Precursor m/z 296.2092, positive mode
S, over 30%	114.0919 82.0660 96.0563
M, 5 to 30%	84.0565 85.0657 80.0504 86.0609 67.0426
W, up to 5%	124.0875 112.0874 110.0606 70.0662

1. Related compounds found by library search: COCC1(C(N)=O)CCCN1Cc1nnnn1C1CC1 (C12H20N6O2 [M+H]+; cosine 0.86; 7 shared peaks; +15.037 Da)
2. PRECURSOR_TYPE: [M+H]+
3. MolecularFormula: C14H25N5O2
4. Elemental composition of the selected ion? C14H26N5O2+
5. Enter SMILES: CCn1nnc(C)c1CN1CCCC1(COC)C(=O)NC
6. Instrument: Bruker timsTOF Pro 2
7. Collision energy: 60 eV
8. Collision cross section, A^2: 168.6
